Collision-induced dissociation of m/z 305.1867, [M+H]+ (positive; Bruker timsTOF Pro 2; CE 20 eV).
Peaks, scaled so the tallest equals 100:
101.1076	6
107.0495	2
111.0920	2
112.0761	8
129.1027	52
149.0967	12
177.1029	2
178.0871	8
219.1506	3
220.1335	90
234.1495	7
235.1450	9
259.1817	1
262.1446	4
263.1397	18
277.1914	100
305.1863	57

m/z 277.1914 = C16H25N2O2+. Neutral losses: CO (carbon monoxide) to 277.1914. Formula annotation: C17H24N2O3. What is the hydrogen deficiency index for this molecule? 7. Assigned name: 3,3-dimethyl-4-{2-[3-(propan-2-yloxy)phenyl]acetyl}piperazin-2-one. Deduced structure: CC(C)Oc1cccc(CC(=O)N2CCNC(=O)C2(C)C)c1.
